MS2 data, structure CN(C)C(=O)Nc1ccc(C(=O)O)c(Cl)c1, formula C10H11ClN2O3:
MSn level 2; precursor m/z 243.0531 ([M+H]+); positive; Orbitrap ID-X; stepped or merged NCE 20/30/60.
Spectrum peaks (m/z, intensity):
46.0651:49[C2H8N+] 56.0131:2[C2H2NO+] 72.0442:100[C3H6NO+] 98.9997:4 142.0057:3[C6H5ClNO+] 154.0053:28[C7H5ClNO+] 197.9954:2[C8H5ClNO3+] 243.0528:41[C10H12ClN2O3+]
